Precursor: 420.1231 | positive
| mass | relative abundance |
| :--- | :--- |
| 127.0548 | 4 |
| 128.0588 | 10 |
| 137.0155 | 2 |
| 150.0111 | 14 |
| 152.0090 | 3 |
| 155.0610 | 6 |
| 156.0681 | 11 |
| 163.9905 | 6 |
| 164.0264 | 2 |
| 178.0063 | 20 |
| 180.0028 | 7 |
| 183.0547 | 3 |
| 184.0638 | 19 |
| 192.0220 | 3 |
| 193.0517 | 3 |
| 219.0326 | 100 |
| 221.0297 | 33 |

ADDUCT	[M+H]+
CANDIDATE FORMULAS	C22H18ClN5O2 (+2.2 ppm), C11H17F4N7O6 (-4.3 ppm), C11H20ClF2N7O6 (+6.3 ppm), C17H16ClF2N9 (-6.4 ppm), C13H26NO12P (-8.2 ppm); 191 CHNOPSFCl formulas within 10 ppm
FORMULA	C22H18ClN5O2
FRAGMENTS	219.0326 C11H8ClN2O+; 183.0547 C11H7N2O+; 156.0681 C10H8N2+; 155.0610 C10H7N2+
SMILES	Cc1cc(Oc2ncccn2)ccc1NC(=O)c1cn(C)nc1-c1ccccc1Cl
INSTRUMENT	Bruker timsTOF Pro 2
COLLISION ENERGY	60 eV
CCS	202.1
